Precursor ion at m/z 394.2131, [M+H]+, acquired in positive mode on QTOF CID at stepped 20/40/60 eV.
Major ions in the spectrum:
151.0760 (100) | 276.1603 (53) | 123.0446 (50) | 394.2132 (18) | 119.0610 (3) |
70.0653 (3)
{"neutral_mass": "393.2052", "precursor_ion": "C23H28N3O3+", "fragments": "276.1603 C16H22NO3+; 151.0760 C9H11O2+; 119.0610 C7H7N2+; 70.0653 C4H8N+", "diagnostic_ions": "70.0653 = pyrrolinium (proline/pyrrolidine immonium)", "formula": "C23H27N3O3", "rdbe": "12", "groups": "ester, tertiary amine, benzene ring, pyrrolidine, imidazole", "name": "4-{[2-(1H-1,3-benzodiazol-2-yl)pyrrolidin-1-yl]methyl}-2-ethoxyphenyl propanoate", "smiles": "c12ccccc1nc(C1CCCN1Cc1ccc(OC(=O)CC)c(OCC)c1)[nH]2"}
